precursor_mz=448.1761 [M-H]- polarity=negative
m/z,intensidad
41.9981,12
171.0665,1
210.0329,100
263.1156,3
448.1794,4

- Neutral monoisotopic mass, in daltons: 449.1830
- Which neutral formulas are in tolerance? C21H28ClN5O4 (+0.9 ppm), C27H31NOS2 (-3.0 ppm), C16H36NO9PS (-3.3 ppm), C16H37Cl2N5OS2 (+3.8 ppm), C22H28F5NOS (+4.9 ppm); 88 CHNOPSFCl formulas within 5 ppm
- Which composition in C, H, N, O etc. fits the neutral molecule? C21H28ClN5O4
- Any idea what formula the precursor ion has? C21H27ClN5O4-
- Major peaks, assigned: 263.1156 C12H15N4O3-, 210.0329 C10H9ClNO2-, 41.9981 CNO-
- Translate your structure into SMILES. CC1CN(C(=O)Cn2cc(NC(=O)NCC(C)(O)c3cccc(Cl)c3)cn2)CC(C)O1
- Instrument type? Orbitrap ID-X
- Which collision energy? NCE 20%
